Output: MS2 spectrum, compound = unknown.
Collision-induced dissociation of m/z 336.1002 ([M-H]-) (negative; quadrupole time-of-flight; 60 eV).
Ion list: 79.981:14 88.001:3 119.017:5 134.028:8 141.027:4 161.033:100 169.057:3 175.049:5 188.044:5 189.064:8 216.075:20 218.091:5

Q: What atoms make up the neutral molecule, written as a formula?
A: C13H18F3N3O2S
Q: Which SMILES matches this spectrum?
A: FC(F)(F)c1cnc(C2CCN(S(=O)(=O)C3(C)CC3)CC2)[nH]1
